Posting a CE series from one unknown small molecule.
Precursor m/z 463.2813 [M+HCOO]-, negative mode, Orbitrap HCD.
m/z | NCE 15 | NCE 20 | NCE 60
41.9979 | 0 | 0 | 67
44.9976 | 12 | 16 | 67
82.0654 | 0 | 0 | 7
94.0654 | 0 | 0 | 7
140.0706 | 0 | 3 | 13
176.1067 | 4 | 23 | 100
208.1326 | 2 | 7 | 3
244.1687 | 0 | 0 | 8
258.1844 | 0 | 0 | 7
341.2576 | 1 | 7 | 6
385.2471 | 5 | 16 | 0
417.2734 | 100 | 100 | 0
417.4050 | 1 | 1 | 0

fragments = 176.1067 C11H14NO-, 140.0706 C7H10NO2-, 44.9976 CHO2-, 41.9979 CNO-
formula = C24H38N2O4
smiles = COC(=O)C(CC(C)C)NC(=O)C(CC(C)C)NC(=O)c1ccc(C(C)(C)C)cc1
